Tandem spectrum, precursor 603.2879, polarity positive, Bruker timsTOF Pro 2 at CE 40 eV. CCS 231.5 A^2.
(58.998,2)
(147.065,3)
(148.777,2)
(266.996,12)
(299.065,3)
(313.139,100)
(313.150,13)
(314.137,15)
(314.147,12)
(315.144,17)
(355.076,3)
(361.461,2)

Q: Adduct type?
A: [2M+Na]+
Q: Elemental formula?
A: C13H18N6O2
Q: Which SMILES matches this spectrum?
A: C1COC(c2ccnn2CC)C1NC(=O)c1ncn(C)n1
